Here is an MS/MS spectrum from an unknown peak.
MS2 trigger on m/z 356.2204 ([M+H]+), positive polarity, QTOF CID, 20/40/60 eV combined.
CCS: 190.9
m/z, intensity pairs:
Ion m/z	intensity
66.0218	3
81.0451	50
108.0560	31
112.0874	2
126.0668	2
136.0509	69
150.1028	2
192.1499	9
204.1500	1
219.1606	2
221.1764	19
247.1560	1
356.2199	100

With [M+H]+ as the ion type, we get M = 356.2204 - 1.0073 = 355.2131.
33 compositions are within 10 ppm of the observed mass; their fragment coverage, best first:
C15H26FN7O2 -0.2 ppm, 100%
C18H25N7O +3.0 ppm, 100%
C17H29N3O5 +6.8 ppm, 100%
Candidates C18H25N7O and C17H29N3O5 explain the spectrum equally; C18H25N7O is correct (+3.0 ppm, RDBE 10).
What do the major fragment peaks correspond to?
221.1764 C12H21N4+, loss of C6H5N3O
192.1499 C11H18N3+, loss of C7H8N4O
136.0509 C6H6N3O+, loss of C12H20N4
108.0560 C5H6N3+, loss of C13H20N4O
81.0451 C4H5N2+, loss of C14H21N5O
Which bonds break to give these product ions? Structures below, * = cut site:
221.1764 *N1CC(c2nc(C(C)C)n[nH]2)C(C2CC2)C1
136.0509 *C(=O)c1cnc(NC)cn1
108.0560 *c1cnc(NC)cn1
81.0451 *c1cnc(*)cn1
So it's c1(NC)cnc(C(=O)N2CC(c3nc(C(C)C)n[nH]3)C(C3CC3)C2)cn1, which fits C18H25N7O.
